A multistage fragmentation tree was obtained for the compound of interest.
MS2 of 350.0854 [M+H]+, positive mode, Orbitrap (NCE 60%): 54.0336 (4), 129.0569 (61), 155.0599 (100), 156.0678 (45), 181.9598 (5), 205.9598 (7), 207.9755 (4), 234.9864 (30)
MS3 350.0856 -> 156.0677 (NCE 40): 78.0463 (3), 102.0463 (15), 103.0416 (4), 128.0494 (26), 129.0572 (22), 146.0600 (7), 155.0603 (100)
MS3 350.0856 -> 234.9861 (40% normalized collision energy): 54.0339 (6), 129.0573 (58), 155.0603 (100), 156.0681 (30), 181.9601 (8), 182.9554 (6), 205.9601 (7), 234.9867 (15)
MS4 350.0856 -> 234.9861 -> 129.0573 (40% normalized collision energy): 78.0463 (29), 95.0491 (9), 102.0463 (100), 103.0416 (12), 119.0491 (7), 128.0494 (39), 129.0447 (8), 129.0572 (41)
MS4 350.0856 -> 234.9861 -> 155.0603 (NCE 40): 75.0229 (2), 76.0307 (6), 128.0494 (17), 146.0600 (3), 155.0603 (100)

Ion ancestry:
C16H21BrN3O+ -(C6H13BrNO)-> C10H8N2+
C16H21BrN3O+ -(C6H13NO)-> C10H8BrN2+ -(BrH)-> C10H7N2+
Question: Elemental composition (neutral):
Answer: C16H20BrN3O
Question: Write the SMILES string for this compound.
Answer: CCC1CN(Cc2cnn(-c3ccc(Br)cc3)c2)CC1O
